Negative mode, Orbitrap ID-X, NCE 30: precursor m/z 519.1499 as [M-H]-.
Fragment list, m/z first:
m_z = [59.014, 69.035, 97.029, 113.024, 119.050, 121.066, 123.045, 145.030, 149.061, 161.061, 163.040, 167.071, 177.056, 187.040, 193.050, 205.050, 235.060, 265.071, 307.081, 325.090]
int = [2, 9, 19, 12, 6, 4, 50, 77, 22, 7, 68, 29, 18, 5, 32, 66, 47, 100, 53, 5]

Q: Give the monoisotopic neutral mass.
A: 520.1581
Q: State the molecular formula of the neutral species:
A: C25H28O12
Q: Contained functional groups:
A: carboxylic acid; ester; phenol; alcohol; glycoside; benzene ring
Q: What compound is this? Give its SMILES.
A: c1(C=CC(=O)OCC2OC(OC3OC=C(C(=O)O)C4CC(O)C(=C)C34)C(O)C(O)C2O)ccc(O)cc1
